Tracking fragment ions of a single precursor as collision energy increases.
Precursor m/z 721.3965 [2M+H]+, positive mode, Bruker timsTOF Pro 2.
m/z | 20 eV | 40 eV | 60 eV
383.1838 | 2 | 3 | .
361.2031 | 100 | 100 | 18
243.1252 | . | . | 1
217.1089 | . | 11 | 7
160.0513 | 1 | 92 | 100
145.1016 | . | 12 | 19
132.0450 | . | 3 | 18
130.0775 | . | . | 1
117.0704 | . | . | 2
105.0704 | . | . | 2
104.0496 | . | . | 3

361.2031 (C22H25N4O+) rules the low-energy spectrum, and 160.0513 (C8H6N3O+) rules the high-energy one.
Formula	C22H24N4O
Smiles	Cc1ccccc1C1CC(N(C(=O)c2ccc3c(c2)nnn3C)C2CC2)C1
